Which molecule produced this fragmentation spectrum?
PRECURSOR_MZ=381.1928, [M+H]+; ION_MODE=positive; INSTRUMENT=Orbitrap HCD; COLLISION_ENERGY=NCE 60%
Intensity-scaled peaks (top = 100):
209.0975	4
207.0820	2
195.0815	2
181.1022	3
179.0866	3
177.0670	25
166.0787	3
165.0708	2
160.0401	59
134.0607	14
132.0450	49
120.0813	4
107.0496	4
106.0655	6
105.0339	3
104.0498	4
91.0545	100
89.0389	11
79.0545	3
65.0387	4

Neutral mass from [M+H]+: 381.1928 - 1.0073 = 380.1855 Da.
Of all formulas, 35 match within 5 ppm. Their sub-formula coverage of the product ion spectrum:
C14H24N10OS 0.0 ppm, 98%
C21H24N4O3 +1.8 ppm, 100%
C15H25N8O2P +4.5 ppm, 99%
Candidate C21H24N4O3 preferred (+1.8 ppm, RDBE 12); candidates such as C15H25N8O2P achieve the same coverage only with more heteroatom kinds.
The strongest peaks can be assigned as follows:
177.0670 C9H9N2O2+, loss of C12H16N2O
160.0401 C9H6NO2+, loss of C12H19N3O
134.0607 C8H8NO+, loss of C13H17N3O2
132.0450 C8H6NO+, loss of C13H19N3O2
106.0655 C7H8N+, loss of C14H17N3O3
91.0545 C7H7+, loss of C14H18N4O3; benzyl/tropylium
89.0389 C7H5+, loss of C14H20N4O3
Possible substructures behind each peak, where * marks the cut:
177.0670 *C(=O)c1ccc(CNC(N)=O)cc1
160.0401 *C(=O)NCc1ccc(C(*)=O)cc1
91.0545 *Cc1ccccc1
89.0389 *Cc1ccccc1
Note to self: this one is NC(=O)NCc1ccc(C(=O)NCC2CC(=O)N(Cc3ccccc3)C2)cc1, C21H24N4O3.
